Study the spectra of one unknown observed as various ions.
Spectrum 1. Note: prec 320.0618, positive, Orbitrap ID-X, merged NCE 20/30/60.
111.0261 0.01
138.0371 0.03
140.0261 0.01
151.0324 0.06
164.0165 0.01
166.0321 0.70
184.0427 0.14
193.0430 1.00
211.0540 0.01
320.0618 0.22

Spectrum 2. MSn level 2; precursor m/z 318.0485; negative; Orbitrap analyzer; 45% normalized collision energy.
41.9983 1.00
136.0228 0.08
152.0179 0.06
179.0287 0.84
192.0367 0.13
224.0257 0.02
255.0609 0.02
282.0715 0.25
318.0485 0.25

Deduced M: 319.0545 from 320.0618 as [M+H]+; 319.0558 from 318.0485 as [M-H]-.
Q: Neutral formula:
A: C15H14ClN3OS
Q: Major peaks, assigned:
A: from the [M+H]+ precursor, 193.0430 C9H9N2OS+; 151.0324 C7H7N2S+
Q: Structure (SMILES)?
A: c1(CNc2ccccc2Cl)nc2sc(C)c(C)c2c(=O)[nH]1
Q: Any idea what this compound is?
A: 2-[(2-chloroanilino)methyl]-5,6-dimethylthieno[2,3-d]pyrimidin-4(3H)-one
